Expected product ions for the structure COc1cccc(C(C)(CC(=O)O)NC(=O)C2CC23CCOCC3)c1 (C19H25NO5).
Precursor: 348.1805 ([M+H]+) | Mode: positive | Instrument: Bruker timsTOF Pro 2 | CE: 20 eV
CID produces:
{"mz_array": [139.0756, 156.1021, 175.0757, 193.0862, 151.0754, 93.0700, 147.0810, 210.1125, 91.0546, 149.0966, 348.1842, 77.0383],
 "intensity_array": [1.00, 0.83, 0.76, 0.44, 0.42, 0.28, 0.19, 0.06, 0.06, 0.05, 0.02, 0.02]}
